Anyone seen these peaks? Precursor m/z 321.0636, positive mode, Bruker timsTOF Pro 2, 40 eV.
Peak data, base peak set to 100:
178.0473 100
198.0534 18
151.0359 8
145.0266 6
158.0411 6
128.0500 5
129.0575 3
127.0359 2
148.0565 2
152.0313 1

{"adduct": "[M+H]+", "candidate_formulas": "C11H11F3N4O2S (+2.6 ppm), C10H22Cl2N2OS2 (+3.9 ppm), C8H18ClN2O7P (+7.2 ppm), C10H19ClFO6P (-8.9 ppm); 86 CHNOPSFCl formulas within 10 ppm", "formula": "C11H11F3N4O2S", "smiles": "CS(=O)(=O)NCc1cn(-c2ccccc2C(F)(F)F)nn1"}
